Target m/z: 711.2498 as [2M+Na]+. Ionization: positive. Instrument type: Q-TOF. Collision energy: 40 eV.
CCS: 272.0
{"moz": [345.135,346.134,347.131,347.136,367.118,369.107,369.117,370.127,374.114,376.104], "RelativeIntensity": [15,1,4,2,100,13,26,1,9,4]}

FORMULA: C19H21ClN2O2
FRAGMENTS: 367.118 C19H21ClN2NaO2+
RDBE: 10
